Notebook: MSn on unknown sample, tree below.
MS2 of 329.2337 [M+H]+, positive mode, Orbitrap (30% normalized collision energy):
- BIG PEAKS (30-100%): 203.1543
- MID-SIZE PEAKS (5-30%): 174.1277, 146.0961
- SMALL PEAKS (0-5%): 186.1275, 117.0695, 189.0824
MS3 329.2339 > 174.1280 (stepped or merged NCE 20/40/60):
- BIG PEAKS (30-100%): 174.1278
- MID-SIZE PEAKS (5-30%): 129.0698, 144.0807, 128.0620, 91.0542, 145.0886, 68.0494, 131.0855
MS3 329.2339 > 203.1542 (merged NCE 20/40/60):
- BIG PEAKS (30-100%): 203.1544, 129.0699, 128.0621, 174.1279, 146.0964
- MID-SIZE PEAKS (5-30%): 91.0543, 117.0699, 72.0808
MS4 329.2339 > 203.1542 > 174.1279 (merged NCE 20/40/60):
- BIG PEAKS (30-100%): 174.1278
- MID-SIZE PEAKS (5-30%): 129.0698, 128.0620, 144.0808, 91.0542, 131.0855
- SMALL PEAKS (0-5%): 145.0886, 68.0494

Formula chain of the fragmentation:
C19H29N4O+ -(C7H13N3O)-> C12H16N+
C19H29N4O+ -(C6H10N2O)-> C13H19N2+ -(CH3N)-> C12H16N+
Neutral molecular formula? C19H28N4O. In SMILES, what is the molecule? CC(c1nc(C(C)(C)C)no1)N1CC(CN)C(c2ccccc2)C1.
